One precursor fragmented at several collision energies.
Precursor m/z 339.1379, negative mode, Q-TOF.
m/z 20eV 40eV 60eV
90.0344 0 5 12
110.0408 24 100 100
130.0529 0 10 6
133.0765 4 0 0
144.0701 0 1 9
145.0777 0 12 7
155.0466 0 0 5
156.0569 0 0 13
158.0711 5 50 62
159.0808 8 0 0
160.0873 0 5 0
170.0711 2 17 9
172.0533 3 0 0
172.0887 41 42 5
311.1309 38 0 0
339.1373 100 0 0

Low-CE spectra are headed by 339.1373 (C17H16FN6O-); high-CE spectra are headed by 110.0408 (C6H5FN-).
Q: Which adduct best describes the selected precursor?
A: [M-H]-
Q: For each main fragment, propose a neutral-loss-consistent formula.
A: 158.0711 C9H8N3-; 156.0569 C9H6N3-; 110.0408 C6H5FN-; 90.0344 C6H4N-
Q: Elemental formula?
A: C17H17FN6O
Q: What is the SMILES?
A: Cc1ccc(NCC(=O)Nc2cccc(F)c2)cc1-n1nnnc1C
